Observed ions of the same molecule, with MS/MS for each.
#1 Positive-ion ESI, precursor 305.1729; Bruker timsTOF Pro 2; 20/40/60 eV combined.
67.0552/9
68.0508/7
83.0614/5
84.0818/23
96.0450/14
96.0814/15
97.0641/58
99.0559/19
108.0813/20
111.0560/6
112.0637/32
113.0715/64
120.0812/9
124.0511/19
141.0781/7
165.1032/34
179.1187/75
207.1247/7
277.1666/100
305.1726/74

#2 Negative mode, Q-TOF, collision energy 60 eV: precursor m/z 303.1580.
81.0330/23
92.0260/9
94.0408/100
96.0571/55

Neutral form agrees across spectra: 304.1656 from 305.1729 as [M+H]+, 304.1653 from 303.1580 as [M-H]-.
1. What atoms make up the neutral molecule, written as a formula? C14H20N6O2
2. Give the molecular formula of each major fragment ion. from the [M-H]- precursor, 96.0571 C4H6N3-, 94.0408 C4H4N3-, 92.0260 C4H2N3-, 81.0330 C5H5O-
3. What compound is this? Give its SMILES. Cn1cc(OC2CCCC2NC(=O)Cc2cnnn2C)cn1
